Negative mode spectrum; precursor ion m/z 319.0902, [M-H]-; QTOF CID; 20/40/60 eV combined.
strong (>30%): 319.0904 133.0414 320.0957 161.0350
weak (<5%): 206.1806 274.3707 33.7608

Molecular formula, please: C16H14F2N2O3. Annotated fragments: 161.0350 C8H5N2O2-. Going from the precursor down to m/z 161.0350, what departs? C8H8F2O. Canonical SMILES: O=C(c1ncccc1O)N1CC(O)CC1c1cc(F)ccc1F.
